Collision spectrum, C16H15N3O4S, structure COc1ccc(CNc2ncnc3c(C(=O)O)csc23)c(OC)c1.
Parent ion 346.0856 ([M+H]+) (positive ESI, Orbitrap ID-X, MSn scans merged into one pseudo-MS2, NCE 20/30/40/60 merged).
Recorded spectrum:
msms <- data.frame(mz = c(51.023, 52.031, 53.039, 63.023, 65.039, 77.038, 78.046, 91.054, 95.049, 105.045, 106.041, 121.065, 139.075, 149.071, 151.075, 346.085),
  height = c(6, 3, 3, 2, 32, 12, 55, 64, 15, 5, 7, 62, 12, 4, 100, 8),
  ion = c(NA, NA, NA, NA, NA, "C6H5+", "C6H6+", "C7H7+", "C6H7O+", NA, "C7H6O+", "C8H9O+", "C8H11O2+", NA, "C9H11O2+", "C16H16N3O4S+"))
